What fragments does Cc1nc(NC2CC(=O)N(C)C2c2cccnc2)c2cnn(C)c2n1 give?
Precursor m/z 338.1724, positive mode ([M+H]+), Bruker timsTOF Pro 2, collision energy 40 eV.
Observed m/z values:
mz,intensity
91.0553,8
118.0670,20
122.0713,6
145.0760,6
147.0691,12
147.0913,10
164.0928,56
175.0871,100
